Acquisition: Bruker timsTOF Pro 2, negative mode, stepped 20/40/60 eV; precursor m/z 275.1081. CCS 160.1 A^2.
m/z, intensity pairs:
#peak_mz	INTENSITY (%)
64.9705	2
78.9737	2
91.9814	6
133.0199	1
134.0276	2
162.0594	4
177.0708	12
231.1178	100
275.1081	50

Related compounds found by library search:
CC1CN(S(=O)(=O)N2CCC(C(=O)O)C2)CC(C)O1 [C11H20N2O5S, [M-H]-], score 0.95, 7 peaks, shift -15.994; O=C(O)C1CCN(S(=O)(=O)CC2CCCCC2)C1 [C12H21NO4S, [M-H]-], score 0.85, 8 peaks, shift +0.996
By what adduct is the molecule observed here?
[M-H]-
Candidate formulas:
C16H17FO3 (-2.9 ppm), C11H20N2O4S (+3.6 ppm), C14H16F4O (+6.0 ppm), C8H18F2N2O6 (+7.5 ppm), C6H18F2N6O2S (-9.5 ppm); 25 CHNOPSFCl formulas within 10 ppm
Top-ranked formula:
C11H20N2O4S
Identify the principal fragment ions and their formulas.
231.1178 C10H19N2O2S-, 177.0708 C6H13N2O2S-, 91.9814 CH2NO2S-
In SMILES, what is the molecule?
CC1CCCN(S(=O)(=O)N2CCC(C(=O)O)C2)C1
Exam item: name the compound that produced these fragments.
1-[(3-methylpiperidin-1-yl)sulfonyl]pyrrolidine-3-carboxylic acid
